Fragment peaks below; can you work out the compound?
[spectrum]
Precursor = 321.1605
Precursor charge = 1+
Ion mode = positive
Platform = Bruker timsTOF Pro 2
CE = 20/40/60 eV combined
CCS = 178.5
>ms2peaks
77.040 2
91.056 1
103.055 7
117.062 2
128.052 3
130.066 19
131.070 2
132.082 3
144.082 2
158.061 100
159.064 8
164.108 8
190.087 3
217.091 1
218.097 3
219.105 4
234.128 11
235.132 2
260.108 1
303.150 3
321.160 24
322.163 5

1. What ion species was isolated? [M+H]+
2. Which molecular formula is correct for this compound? C20H20N2O2
3. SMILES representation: Cc1[nH]c2ccccc2c1C(=O)N1CCOC(c2ccccc2)C1
